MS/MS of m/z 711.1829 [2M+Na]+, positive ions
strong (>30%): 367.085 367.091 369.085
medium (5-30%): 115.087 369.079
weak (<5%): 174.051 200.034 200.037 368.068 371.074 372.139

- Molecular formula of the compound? C15H21ClN2O3S
- Give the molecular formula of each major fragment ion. 200.037 C8H10NO3S+; 115.087 C5H11N2O+
- Assigned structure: CC(CCS(C)(=O)=O)NC(=O)NC1CCc2cc(Cl)ccc21
- Name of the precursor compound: 1-(5-chloro-2,3-dihydro-1H-inden-1-yl)-3-(4-methanesulfonylbutan-2-yl)urea
- Instrument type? Bruker timsTOF Pro 2
- Energy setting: 60 eV
- CCS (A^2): 254.5
